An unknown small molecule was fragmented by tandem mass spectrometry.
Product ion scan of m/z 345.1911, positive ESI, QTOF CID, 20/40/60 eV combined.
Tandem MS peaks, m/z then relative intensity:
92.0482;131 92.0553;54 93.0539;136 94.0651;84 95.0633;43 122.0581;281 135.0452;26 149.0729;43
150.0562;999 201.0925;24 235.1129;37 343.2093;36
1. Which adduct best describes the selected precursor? [M+H]+
2. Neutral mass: 344.1848
3. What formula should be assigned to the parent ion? C18H25N4O3+
4. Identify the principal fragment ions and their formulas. 150.0562 C8H8NO2+, 149.0729 C8H9N2O+, 122.0581 C7H8NO+, 94.0651 C6H8N+, 92.0482 C6H6N+
5. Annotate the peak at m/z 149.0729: C8H9N2O+
6. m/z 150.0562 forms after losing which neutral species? C10H17N3O
7. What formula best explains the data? C18H24N4O3
8. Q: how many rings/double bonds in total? 9
9. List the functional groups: amide; pyridine
10. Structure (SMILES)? Cc1nc(C2(NC(=O)Cn3cccc(C)c3=O)CCCCCC2)no1
